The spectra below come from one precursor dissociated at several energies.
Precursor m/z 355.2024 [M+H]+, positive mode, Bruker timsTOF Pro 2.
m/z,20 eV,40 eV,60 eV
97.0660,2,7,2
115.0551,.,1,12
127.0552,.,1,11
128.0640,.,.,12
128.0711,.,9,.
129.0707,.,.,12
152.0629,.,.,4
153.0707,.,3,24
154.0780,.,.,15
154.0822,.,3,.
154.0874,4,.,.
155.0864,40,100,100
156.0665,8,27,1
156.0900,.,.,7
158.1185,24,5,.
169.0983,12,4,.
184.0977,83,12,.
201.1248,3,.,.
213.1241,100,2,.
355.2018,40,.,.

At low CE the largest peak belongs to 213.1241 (C10H17N2O3+); by high CE, 155.0864 (C12H11+) is largest.
For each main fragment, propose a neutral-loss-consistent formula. 213.1241 C10H17N2O3+, 184.0977 C9H14NO3+, 169.0983 C8H13N2O2+, 158.1185 C8H16NO2+, 156.0665 C7H10NO3+, 155.0864 C12H11+, 154.0780 C12H10+, 153.0707 C12H9+. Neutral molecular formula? C21H26N2O3. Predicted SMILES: Cc1ccc(CNC(=O)N2CCOC3(CCOCC3)C2)c2ccccc12.
